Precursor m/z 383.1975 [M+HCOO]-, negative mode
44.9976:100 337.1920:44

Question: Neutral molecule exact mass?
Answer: 338.1994
Question: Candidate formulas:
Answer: C21H26N2O2 (-0.4 ppm), C11H24F2N8O2 (+0.8 ppm), C15H32Cl2N4 (-3.3 ppm), C14H23FN8O (+4.2 ppm); 13 CHNOPSFCl formulas within 5 ppm
Question: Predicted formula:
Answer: C21H26N2O2
Question: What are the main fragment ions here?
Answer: 337.1920 C21H25N2O2-
Question: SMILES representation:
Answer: Cc1ccccc1CCC(=O)NC(c1cccnc1)C1CCOCC1
Question: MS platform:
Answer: Orbitrap ID-X
Question: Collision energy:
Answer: NCE 20
